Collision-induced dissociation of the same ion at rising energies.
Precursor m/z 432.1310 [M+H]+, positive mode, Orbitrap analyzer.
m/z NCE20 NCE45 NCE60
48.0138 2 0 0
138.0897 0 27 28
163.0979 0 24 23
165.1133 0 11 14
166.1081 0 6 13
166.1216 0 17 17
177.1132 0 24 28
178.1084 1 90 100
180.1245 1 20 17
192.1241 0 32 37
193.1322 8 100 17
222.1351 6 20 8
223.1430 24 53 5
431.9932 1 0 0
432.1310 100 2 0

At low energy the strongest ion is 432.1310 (C17H21F3N5O3S+), but at high energy 178.1084 (C8H12N5+) outgrows it.
fragments	222.1351 C10H16N5O+, 193.1322 C9H15N5+, 192.1241 C9H14N5+, 180.1245 C8H14N5+, 178.1084 C8H12N5+, 177.1132 C9H13N4+, 166.1081 C7H12N5+, 165.1133 C8H13N4+
formula	C17H20F3N5O3S
smiles	CN(C)c1nc(N2CCOCC2)ncc1NS(=O)(=O)c1cccc(C(F)(F)F)c1
